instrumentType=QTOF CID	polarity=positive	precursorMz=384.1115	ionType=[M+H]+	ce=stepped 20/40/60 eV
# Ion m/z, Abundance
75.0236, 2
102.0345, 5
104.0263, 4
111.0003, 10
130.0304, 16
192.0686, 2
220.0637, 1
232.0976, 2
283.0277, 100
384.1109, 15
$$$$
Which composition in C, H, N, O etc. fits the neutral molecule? C20H18ClN3O3. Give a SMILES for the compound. O=C(c1ccccc1-c1nc(-c2cccc(Cl)c2)no1)N1CCCC(O)C1.
